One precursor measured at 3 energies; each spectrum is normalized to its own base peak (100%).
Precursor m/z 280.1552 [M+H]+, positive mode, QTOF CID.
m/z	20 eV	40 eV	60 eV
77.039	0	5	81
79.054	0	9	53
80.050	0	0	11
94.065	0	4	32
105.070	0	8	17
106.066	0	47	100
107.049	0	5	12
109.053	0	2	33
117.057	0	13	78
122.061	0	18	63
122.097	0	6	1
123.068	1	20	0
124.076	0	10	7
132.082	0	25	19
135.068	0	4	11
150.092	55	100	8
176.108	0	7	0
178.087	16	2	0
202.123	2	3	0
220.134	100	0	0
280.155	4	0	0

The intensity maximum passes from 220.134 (C13H18NO2+) at low energy to 106.066 (C7H8N+) at high energy.
{"formula": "C15H21NO4", "smiles": "CCCC(=O)Nc1ccc(C)c(OC(C)C(=O)OC)c1"}
